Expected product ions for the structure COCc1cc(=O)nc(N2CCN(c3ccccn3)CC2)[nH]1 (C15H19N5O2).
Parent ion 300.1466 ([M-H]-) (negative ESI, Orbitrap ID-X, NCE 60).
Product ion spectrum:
{67.030, 261}
{93.045, 999}
{118.041, 37}
{180.077, 144}
{206.093, 41}
